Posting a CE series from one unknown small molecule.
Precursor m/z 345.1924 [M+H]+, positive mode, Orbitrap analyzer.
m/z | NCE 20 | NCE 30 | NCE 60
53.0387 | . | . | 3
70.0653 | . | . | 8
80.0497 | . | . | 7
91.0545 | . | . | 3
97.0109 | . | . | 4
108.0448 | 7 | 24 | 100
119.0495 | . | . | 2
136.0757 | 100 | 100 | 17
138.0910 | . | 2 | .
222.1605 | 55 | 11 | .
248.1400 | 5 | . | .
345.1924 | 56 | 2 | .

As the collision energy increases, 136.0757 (C8H10NO+) gives way to 108.0448 (C6H6NO+) as the dominant ion.
Q: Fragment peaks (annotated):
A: 222.1605 C12H20N3O+, 136.0757 C8H10NO+, 108.0448 C6H6NO+
Q: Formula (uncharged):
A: C18H24N4O3
Q: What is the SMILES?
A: CCOc1ccc(CN2CCC(NC(=O)NCc3ccco3)C2)cn1
Q: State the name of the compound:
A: 3-{1-[(6-ETHOXYPYRIDIN-3-YL)METHYL]PYRROLIDIN-3-YL}-1-[(FURAN-2-YL)METHYL]UREA
